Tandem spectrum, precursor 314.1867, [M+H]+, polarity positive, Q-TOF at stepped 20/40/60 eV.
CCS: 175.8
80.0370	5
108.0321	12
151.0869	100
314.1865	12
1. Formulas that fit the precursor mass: C18H23N3O2 (+1.3 ppm), C12H29Cl2N5 (-1.8 ppm), C16H28NO3P (-4.0 ppm), C16H22F3N3 (+9.1 ppm); 26 CHNOPSFCl formulas within 10 ppm
2. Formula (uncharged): C18H23N3O2
3. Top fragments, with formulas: 151.0869 C8H11N2O+, 108.0321 C5H4N2O+, 80.0370 C4H4N2+
4. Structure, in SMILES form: Cc1ccc2c(c1)OC(C)CN2C(=O)c1cc(CC(C)C)n[nH]1
5. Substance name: 2,7-dimethyl-4-[3-(2-methylpropyl)-1H-pyrazole-5-carbonyl]-3,4-dihydro-2H-1,4-benzoxazine
